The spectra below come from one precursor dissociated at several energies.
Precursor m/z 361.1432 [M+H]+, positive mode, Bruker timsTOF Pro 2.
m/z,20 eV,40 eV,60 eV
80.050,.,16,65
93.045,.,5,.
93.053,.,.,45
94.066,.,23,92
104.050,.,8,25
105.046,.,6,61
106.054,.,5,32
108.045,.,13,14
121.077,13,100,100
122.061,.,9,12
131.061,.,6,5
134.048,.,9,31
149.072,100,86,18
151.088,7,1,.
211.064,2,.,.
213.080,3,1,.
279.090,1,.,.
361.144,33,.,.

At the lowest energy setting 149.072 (C8H9N2O+) is the base peak; at the highest, 121.077 (C7H9N2+) is.
1. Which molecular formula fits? C18H21ClN4O2
2. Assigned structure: Cn1cc(C2CC2C(=O)Nc2cccc(Cl)c2N2CCOCC2)cn1
